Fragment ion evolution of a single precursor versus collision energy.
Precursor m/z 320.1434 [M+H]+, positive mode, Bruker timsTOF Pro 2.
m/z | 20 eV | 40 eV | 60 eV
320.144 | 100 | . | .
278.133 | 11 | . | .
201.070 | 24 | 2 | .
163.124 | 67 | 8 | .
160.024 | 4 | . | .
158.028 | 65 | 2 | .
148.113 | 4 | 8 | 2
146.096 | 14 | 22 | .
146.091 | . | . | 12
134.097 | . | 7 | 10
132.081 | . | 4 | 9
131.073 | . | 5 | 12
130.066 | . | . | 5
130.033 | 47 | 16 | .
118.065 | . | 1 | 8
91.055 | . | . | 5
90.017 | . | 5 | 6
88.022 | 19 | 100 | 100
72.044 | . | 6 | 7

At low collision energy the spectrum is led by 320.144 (C16H22N3O2S+); at high energy, 88.022 (C3H6NS+) takes over.
Fragments: 278.133 C14H20N3OS+; 163.124 C10H15N2+; 158.028 C6H8NO2S+; 146.096 C10H12N+; 134.097 C9H12N+; 131.073 C9H9N+; 130.033 C5H8NOS+; 88.022 C3H6NS+
Formula: C16H21N3O2S
Smiles: CC(=O)N1CSCC1C(=O)N1CCN(C)c2ccccc2C1
